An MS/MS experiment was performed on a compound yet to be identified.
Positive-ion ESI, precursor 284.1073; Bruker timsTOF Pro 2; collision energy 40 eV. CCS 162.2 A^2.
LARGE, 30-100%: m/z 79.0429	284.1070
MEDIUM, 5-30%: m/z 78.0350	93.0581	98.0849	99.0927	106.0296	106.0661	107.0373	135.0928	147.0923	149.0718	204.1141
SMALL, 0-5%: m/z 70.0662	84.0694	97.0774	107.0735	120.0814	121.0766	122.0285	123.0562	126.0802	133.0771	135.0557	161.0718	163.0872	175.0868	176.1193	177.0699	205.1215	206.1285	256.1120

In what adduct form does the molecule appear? [M+H]+
Formula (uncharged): C12H17N3O3S
2D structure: C1CN(S(C)(=O)=O)CCCN1C(=O)c1ccncc1
